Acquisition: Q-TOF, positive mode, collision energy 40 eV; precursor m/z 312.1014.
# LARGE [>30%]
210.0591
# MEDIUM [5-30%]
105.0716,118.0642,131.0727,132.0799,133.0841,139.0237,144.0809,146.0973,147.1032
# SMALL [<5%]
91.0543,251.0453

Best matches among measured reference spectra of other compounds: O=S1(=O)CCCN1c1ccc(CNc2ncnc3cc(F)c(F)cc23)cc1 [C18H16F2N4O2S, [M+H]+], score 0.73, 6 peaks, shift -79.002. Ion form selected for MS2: [M+H]+. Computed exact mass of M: 311.0940. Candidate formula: C13H17N3O4S. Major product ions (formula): 210.0591 C10H12NO2S+; 144.0809 C10H10N+; 132.0799 C9H10N+; 131.0727 C9H9N+; 118.0642 C8H8N+. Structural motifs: amide; imide; sulfone; tertiary amine; urea; benzene ring. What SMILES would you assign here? NC(=O)NC(=O)CCN1CCS(=O)(=O)c2ccccc2C1. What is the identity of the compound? [3-(1,1-dioxo-2,3,4,5-tetrahydro-1lambda6,4-benzothiazepin-4-yl)propanoyl]urea.
